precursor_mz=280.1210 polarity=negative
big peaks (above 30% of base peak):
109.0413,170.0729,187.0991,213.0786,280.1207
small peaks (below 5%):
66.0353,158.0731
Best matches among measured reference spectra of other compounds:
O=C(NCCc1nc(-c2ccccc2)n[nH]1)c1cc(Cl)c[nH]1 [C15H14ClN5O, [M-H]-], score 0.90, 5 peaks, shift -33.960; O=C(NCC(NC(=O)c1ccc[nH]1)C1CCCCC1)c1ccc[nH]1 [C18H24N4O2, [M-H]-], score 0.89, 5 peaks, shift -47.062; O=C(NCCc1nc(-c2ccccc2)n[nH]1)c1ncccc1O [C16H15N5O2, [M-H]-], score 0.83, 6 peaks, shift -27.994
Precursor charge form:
[M-H]-
Which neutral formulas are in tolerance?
C15H15N5O (+2.2 ppm), C11H23NO5S (-5.0 ppm), C10H15F4N5 (+6.8 ppm); 18 CHNOPSFCl formulas within 10 ppm
Composition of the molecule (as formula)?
C15H15N5O
Which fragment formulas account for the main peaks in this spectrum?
213.0786 C11H9N4O-; 187.0991 C10H11N4-; 170.0729 C10H8N3-; 109.0413 C5H5N2O-
Proposed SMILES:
O=C(NCCc1nc(-c2ccccc2)n[nH]1)c1ccc[nH]1
MS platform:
Bruker timsTOF Pro 2
Collision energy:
20 eV
CCS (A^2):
167.6
